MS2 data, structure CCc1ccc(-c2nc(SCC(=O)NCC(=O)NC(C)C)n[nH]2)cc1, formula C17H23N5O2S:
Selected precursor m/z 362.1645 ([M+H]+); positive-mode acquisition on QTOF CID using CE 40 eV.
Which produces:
117.1026 38 C5H13N2O+
131.0737 44
132.0811 138
159.0921 77
189.0488 45 C10H9N2S+
218.0754 999 C11H12N3S+
220.0725 63
246.0700 257 C12H12N3OS+
